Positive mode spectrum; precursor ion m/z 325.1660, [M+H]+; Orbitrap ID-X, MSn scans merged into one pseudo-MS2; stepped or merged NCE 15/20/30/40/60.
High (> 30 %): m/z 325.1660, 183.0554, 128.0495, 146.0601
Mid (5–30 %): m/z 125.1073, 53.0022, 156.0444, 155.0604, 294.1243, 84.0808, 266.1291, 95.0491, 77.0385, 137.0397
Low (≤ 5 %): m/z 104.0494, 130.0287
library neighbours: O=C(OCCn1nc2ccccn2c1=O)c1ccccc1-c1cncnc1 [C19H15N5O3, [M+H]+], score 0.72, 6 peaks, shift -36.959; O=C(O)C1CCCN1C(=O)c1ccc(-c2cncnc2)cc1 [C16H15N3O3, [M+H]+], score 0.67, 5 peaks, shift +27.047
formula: C18H20N4O2
fragments: 294.1243 C17H16N3O2+; 183.0554 C11H7N2O+; 155.0604 C10H7N2+; 125.1073 C7H13N2+; 53.0022 C3HO+
diagnostic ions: 84.0808 = tetrahydropyridinium (piperidine type); 77.0385 = phenyl
smiles: C1(C(=O)NC)CCCN(C(=O)c2cncnc2-c2ccccc2)C1
